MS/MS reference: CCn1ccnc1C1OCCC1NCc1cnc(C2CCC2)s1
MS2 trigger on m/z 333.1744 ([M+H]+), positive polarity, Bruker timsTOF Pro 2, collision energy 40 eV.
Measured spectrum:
70.995	4
91.054	21
97.011	21
98.006	6	C4H4NS+
108.081	4
109.076	6	C6H9N2+
111.013	3	C5H5NS+
118.065	36	C8H8N+
119.073	44	C8H9N+
124.022	100	C6H6NS+
125.042	21
135.027	57	C8H7S+
137.026	7
152.054	71	C8H10NS+
162.102	4	C9H12N3+
164.119	13	C9H14N3+
165.103	7	C9H13N2O+
220.090	5
CCS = 178.1
